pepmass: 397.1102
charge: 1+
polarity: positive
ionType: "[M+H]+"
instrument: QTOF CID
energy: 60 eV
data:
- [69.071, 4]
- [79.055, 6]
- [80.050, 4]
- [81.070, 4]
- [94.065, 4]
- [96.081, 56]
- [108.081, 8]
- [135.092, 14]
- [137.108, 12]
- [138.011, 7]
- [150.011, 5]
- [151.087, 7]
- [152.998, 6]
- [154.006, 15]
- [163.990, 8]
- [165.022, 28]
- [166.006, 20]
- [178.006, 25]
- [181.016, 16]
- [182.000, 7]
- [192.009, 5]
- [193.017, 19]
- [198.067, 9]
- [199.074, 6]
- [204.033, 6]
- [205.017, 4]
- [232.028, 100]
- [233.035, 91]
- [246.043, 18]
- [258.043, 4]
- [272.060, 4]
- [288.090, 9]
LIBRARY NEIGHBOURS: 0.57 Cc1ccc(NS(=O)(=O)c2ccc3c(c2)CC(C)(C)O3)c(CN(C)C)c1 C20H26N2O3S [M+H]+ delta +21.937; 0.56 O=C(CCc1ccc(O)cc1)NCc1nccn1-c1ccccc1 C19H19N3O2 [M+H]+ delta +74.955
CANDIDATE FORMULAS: C16H19F3O8 (-0.7 ppm), C17H21ClN4O3S (+1.6 ppm), C13H27F2O5PS2 (+6.0 ppm), C19H9FN10 (+8.5 ppm); 199 CHNOPSFCl formulas within 10 ppm
FORMULA: C17H21ClN4O3S
GROUPS: amide, aniline nitrogen, sulfonamide, benzene ring, imidazole, aryl chloride
SMILES: n12cc(S(=O)(=O)Nc3cc(Cl)ccc3C(=O)N(C)C)nc1CCCC2C
